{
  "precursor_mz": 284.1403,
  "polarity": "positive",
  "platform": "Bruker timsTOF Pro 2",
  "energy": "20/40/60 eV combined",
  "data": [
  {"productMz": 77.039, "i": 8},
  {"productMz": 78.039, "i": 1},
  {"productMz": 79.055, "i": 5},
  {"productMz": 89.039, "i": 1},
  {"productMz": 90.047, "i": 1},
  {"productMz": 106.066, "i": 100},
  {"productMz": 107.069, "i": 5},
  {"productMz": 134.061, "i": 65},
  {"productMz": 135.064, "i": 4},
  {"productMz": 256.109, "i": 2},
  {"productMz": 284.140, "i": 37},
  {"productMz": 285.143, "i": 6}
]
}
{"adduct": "[M+H]+", "candidate_formulas": "C7H19FN7O2P (+3.0 ppm), C16H17N3O2 (+3.3 ppm), C11H18ClN7 (+6.4 ppm), C9H14FN9O (+8.8 ppm); 20 CHNOPSFCl formulas within 10 ppm", "formula": "C16H17N3O2", "diagnostic_ions": "77.039 = phenyl", "smiles": "NC(=O)c1ccc(Cn2cnc(C3CCC3)cc2=O)cc1", "name": "4-[(4-cyclobutyl-6-oxo-1,6-dihydropyrimidin-1-yl)methyl]benzamide"}
